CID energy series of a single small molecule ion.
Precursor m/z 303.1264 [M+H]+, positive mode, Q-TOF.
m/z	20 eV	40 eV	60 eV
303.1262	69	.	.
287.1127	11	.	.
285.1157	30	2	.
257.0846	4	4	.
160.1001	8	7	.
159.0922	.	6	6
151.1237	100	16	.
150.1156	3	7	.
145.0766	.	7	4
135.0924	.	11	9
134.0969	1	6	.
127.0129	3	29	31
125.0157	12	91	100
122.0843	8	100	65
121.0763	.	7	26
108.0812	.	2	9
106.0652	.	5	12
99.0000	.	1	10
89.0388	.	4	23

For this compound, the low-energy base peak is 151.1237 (C9H15N2+) and the high-energy base peak is 125.0157 (C7H6Cl+).
What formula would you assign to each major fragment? 285.1157 C17H18ClN2+; 151.1237 C9H15N2+; 135.0924 C8H11N2+; 125.0157 C7H6Cl+; 122.0843 C7H10N2+; 121.0763 C7H9N2+; 106.0652 C7H8N+; 89.0388 C7H5+
Elemental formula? C17H19ClN2O
Resolved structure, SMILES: CCNc1cc(C)ccc1NC(=O)Cc1ccc(Cl)cc1
